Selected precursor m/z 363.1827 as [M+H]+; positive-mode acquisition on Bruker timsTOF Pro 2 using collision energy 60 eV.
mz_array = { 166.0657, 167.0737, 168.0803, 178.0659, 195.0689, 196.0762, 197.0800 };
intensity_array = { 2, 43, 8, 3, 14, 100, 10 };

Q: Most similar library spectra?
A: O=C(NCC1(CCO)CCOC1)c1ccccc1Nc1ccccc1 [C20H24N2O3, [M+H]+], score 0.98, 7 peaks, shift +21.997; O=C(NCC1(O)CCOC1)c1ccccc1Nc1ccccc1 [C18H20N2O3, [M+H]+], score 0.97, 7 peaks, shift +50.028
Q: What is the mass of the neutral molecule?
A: 362.1743
Q: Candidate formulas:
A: C18H23FN4O3 (0.0 ppm), C11H29ClFN6O2P (-2.2 ppm), C21H22N4O2 (+3.2 ppm), C13H29F2N2O5P (-7.7 ppm); 64 CHNOPSFCl formulas within 10 ppm
Q: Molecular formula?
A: C21H22N4O2
Q: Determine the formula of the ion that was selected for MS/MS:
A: C21H23N4O2+
Q: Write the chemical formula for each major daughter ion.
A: 196.0762 C13H10NO+, 178.0659 C13H8N+, 167.0737 C12H9N+
Q: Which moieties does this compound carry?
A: amide; aniline nitrogen; benzene ring; morpholine; pyrazole
Q: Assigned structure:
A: O=C(c1ccccc1Nc1ccccc1)N1CCOC(Cn2cccn2)C1
